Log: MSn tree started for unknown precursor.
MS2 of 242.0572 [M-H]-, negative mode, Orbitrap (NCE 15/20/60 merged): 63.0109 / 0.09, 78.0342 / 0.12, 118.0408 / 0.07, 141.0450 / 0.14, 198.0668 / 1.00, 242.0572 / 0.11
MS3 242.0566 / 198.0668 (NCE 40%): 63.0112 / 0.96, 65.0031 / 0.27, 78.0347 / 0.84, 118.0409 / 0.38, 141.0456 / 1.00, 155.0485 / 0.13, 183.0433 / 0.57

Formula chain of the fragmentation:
C12H8N3O3-, minus CO2 gives C11H8N3O-
Which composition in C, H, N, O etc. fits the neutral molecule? C12H9N3O3. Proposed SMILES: Cn1c(C(=O)O)cc2c(=O)n3ccccc3nc21.
